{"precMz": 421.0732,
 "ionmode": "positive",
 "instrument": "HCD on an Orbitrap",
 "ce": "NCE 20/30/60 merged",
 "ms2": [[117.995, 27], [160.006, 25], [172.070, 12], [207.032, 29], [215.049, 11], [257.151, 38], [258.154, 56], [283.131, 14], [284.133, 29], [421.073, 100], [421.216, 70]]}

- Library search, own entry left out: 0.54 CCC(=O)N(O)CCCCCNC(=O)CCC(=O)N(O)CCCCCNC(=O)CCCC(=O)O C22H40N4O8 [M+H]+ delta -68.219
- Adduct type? [M+H]+
- Molecular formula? C18H17ClN4O4S
- Annotated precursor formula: C18H18ClN4O4S+
- Main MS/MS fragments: 215.049 C8H11N2O3S+, 207.032 C10H8ClN2O+, 160.006 C5H6NO3S+, 117.995 C3H4NO2S+
- Groups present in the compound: sulfonamide; benzene ring; aryl chloride
- SMILES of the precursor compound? Cc1noc(C)c1S(=O)(=O)N1CC(n2nc(-c3ccc(Cl)cc3)ccc2=O)C1
